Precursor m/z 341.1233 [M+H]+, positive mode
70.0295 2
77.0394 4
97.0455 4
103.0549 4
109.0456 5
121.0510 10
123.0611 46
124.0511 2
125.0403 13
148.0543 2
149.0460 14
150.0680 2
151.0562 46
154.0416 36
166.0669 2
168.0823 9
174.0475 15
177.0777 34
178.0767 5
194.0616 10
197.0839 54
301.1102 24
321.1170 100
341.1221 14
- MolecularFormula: C15H15F3N4O2
- Major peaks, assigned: 321.1170 C15H15F2N4O2+; 301.1102 C15H14FN4O2+; 194.0616 C10H9FNO2+; 174.0475 C6H6F2N3O+; 168.0823 C9H11FNO+; 154.0416 C6H5FN3O+; 149.0460 C6H5N4O+; 121.0510 C5H5N4+
- Report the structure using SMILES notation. N1(C(=O)Nc2cnn(C)c2C(F)F)CCOc2cccc(F)c2C1
- Record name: N-[5-(difluoromethyl)-1-methyl-1H-pyrazol-4-yl]-6-fluoro-2,3,4,5-tetrahydro-1,4-benzoxazepine-4-carboxamide
- MS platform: Bruker timsTOF Pro 2
- Collision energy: stepped 20/40/60 eV
